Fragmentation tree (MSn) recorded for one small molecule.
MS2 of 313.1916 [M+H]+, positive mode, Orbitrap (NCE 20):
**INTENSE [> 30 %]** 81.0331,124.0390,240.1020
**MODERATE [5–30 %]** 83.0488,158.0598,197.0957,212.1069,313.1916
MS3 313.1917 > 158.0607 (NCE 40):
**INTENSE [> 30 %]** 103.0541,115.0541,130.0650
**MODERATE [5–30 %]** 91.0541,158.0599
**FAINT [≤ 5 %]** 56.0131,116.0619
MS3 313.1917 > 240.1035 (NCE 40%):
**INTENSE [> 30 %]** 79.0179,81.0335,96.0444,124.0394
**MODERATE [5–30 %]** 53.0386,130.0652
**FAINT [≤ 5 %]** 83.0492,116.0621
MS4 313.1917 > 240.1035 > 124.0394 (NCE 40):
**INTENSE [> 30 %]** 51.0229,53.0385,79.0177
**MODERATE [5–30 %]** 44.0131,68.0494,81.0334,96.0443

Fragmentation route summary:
C19H25N2O2+ -(C9H17NO)-> C10H8NO+
C19H25N2O2+ -(C4H11N)-> C15H14NO2+ -(C9H8)-> C6H6NO2+
1. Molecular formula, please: C19H24N2O2
2. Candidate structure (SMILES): CCN(CC)Cc1ccc(C(=O)NC2Cc3ccccc3C2)o1
